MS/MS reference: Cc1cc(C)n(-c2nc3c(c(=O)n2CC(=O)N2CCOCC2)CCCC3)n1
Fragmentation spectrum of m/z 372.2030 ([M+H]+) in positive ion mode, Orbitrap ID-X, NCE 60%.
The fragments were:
56.0491 <7> [C3H6N+] / 58.0647 <6> [C3H8N+] / 70.0646 <8> [C4H8N+] / 72.0803 <3> [C4H10N+] / 86.0595 <24> [C4H8NO+] / 100.0751 <100> [C5H10NO+] / 109.0755 <53> / 128.0701 <6> [C6H10NO2+] / 227.1290 <14> [C13H15N4+] / 257.1396 <14> [C14H17N4O+]
